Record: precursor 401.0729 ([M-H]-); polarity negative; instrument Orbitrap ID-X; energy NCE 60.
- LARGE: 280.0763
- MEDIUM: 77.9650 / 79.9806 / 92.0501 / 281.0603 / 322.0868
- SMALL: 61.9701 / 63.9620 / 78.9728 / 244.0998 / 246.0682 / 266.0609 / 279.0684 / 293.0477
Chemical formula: C20H19ClN2O3S. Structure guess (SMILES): CCC(=O)c1cc(-c2ccc(Cl)cc2)n(-c2ccc(S(N)(=O)=O)cc2)c1C.
